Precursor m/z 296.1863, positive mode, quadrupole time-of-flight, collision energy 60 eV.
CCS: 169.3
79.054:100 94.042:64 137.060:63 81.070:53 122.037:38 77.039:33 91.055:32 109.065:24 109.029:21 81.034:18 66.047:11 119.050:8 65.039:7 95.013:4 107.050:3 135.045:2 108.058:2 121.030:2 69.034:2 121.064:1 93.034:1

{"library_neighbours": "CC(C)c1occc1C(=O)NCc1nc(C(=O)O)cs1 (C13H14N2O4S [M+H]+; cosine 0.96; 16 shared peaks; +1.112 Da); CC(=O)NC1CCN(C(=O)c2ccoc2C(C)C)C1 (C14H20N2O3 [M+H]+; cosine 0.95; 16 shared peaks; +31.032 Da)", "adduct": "[M+H]+", "candidate_formulas": "C13H26FNO5 (-1.6 ppm), C16H25NO4 (+2.3 ppm), C17H21N5 (-2.3 ppm), C10H26N5O3P (+5.7 ppm), C13H29NO4S (-9.2 ppm); 13 CHNOPSFCl formulas within 10 ppm", "formula": "C16H25NO4", "rdbe": "5", "groups": "amide, methoxy, morpholine, furan", "smiles": "COCC1CN(C(=O)c2ccoc2C(C)C)CC(C)(C)O1"}
